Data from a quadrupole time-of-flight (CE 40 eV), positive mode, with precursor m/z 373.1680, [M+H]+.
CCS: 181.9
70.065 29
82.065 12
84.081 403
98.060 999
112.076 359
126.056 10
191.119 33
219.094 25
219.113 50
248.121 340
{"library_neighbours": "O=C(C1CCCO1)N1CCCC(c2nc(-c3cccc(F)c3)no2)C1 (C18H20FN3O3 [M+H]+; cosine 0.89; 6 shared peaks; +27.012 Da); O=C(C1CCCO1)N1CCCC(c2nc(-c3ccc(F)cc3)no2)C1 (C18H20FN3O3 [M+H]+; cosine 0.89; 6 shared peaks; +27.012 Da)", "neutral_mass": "372.1598", "candidate_formulas": "C19H21FN4O3 (+2.6 ppm), C17H29N2O3PS (-7.9 ppm), C18H26ClF5 (-9.7 ppm); 81 CHNOPSFCl formulas within 10 ppm", "formula": "C19H21FN4O3", "fragments": "248.121 C13H15FN3O+, 219.113 C12H15N2O2+, 112.076 C6H10NO+, 98.060 C5H8NO+, 84.081 C5H10N+", "groups": "amide, lactam, benzene ring, piperidine, aryl fluoride", "smiles": "C1CCC(=O)NC1C(=O)N1CCCC(c2nc(-c3ccc(F)cc3)no2)C1"}
